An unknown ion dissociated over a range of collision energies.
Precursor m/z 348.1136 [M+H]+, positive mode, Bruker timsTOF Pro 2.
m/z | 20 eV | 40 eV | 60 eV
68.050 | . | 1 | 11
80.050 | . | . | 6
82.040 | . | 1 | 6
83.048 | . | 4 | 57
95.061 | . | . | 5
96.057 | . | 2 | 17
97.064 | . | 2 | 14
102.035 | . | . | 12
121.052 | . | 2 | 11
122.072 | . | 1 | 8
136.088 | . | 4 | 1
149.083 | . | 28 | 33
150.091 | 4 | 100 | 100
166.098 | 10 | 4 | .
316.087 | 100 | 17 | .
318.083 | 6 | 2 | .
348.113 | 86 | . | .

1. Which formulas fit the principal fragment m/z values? 316.087 C14H14N5O2S+, 166.098 C8H12N3O+, 149.083 C7H9N4+, 121.052 C5H5N4+, 102.035 C7H4N+, 96.057 C4H6N3+, 68.050 C4H6N+
2. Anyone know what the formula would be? C15H17N5O3S
3. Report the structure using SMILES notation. COCc1nc2n(n1)CCCC2NS(=O)(=O)c1ccc(C#N)cc1
